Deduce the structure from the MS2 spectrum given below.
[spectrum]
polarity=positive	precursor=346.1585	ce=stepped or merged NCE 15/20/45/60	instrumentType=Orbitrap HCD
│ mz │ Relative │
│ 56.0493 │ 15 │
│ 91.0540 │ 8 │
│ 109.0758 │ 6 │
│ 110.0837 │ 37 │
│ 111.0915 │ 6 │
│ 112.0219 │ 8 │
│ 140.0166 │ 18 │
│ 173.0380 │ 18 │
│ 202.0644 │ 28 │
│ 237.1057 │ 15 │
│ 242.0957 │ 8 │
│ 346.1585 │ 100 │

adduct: [M+H]+
neutral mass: 345.1511
precursor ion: C18H24N3O2S+
fragments: 242.0957 C10H16N3O2S+; 202.0644 C7H12N3O2S+; 173.0380 C6H9N2O2S+; 140.0166 C6H6NOS+; 112.0219 C5H6NS+; 110.0837 C6H10N2+; 91.0540 C7H7+; 56.0493 C3H6N+
diagnostic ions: 91.0540 = benzyl/tropylium
formula: C18H23N3O2S
rdbe: 9
groups: sulfonamide; benzene ring; pyrazole
smiles: Cc1nn(C)c(C)c1S(=O)(=O)N1CC2(CC(c3ccccc3)C2)C1
